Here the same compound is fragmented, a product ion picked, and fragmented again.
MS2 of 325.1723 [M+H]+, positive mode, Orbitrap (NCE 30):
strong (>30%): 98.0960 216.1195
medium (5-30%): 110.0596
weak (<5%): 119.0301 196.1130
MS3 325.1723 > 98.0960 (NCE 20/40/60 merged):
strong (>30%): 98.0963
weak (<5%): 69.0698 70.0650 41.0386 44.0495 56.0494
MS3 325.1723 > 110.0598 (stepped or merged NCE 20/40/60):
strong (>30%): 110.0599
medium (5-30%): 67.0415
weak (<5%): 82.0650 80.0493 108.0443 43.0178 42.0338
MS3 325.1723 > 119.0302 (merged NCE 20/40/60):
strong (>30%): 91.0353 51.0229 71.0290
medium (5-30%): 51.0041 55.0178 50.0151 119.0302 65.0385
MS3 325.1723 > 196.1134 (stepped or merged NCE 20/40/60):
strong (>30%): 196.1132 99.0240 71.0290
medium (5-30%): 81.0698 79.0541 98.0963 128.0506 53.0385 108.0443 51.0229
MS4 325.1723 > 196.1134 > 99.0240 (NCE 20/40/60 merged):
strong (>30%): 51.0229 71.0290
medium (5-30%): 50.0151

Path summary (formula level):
C17H23F2N2O2+ -(C11H11F2NO2)-> C6H12N+
C17H23F2N2O2+ -(C11H15F2NO)-> C6H8NO+
C17H23F2N2O2+ -(C12H18N2O)-> C5H5F2O+
C17H23F2N2O2+ -(C6H8FNO)-> C11H15FNO+ -(C6H11N)-> C5H4FO+
Top-ranked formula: C17H22F2N2O2. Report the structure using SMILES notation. Cc1cnccc1OCC1CCN(C(=O)C2CC(F)(F)C2)CC1. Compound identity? 4-{[1-(3,3-difluorocyclobutanecarbonyl)piperidin-4-yl]methoxy}-3-methylpyridine.
